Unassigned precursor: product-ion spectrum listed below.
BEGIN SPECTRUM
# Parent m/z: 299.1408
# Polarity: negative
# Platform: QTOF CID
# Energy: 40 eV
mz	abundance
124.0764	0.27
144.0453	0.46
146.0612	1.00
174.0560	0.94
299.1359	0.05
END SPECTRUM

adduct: [M-H]-
neutral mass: 300.1474
formula: C17H20N2O3
rdbe: 9
groups: amide, lactam, benzene ring
smiles: CC(NC(=O)CC1C=CCC1)c1ccc2c(c1)NC(=O)CO2
name: 2-(cyclopent-2-en-1-yl)-N-[1-(3-oxo-3,4-dihydro-2H-1,4-benzoxazin-6-yl)ethyl]acetamide
